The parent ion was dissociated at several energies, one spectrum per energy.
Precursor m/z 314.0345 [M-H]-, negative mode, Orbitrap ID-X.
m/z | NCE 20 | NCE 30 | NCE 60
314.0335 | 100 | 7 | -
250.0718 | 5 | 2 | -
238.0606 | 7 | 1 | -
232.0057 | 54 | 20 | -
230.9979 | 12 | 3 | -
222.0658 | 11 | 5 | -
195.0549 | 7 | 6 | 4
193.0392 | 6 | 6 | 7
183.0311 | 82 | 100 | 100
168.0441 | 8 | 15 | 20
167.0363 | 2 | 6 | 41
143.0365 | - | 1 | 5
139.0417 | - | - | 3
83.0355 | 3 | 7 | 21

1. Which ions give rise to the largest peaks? 232.0057 C11H6NO3S-
2. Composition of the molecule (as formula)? C13H9N5O3S
3. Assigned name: 2-oxo-N-(1H-1,2,4-triazol-5-yl)-1,2-dihydrobenzo[cd]indole-6-sulfonamide
4. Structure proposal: O=S(=O)(Nc1ncn[nH]1)c1ccc2c3c(cccc13)C(=O)N2
